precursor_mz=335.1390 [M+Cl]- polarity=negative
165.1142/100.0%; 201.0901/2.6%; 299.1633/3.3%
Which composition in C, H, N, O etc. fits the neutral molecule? C15H20N6O
Main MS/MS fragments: 299.1633 C15H19N6O-, 165.1142 C8H13N4-
Mass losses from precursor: ClH (hydrogen chloride) to 299.1633
What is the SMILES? Cc1ccncc1NC(=O)N1CCN(C)C(c2ncc[nH]2)C1
What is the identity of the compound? 3-(1H-imidazol-2-yl)-4-methyl-N-(4-methylpyridin-3-yl)piperazine-1-carboxamide
Instrument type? Bruker timsTOF Pro 2
Which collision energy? 20 eV
Collision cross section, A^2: 190.6
